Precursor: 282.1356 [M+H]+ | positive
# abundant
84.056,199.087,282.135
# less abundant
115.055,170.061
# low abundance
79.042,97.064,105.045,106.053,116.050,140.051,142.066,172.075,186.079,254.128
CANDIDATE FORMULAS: C12H24FNOS2 (0.0 ppm), C7H17ClFN9 (+1.3 ppm), C15H15N5O (+2.4 ppm), C11H20FNO6 (+3.1 ppm); 17 CHNOPSFCl formulas within 10 ppm
FORMULA: C15H15N5O
PRECURSOR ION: C15H16N5O+
FRAGMENTS: 199.087 C12H11N2O+, 170.061 C11H8NO+, 106.053 C6H6N2+, 105.045 C6H5N2+, 84.056 C3H6N3+
SMILES: Cn1nncc1CNc1ccc(Oc2ccccc2)cn1
INSTRUMENT: Bruker timsTOF Pro 2
COLLISION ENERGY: stepped 20/40/60 eV
CCS: 171.8
